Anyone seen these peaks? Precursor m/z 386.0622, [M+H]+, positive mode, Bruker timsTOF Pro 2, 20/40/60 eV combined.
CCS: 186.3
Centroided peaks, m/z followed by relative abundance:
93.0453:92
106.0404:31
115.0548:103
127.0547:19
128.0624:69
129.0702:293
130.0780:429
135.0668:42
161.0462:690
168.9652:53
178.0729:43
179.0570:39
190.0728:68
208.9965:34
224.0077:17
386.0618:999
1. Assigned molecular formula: C17H16BrN5O
2. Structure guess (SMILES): C1C(c2cccc(Br)c2)CCN1C(=O)c1nc2ncc(C)cn2n1
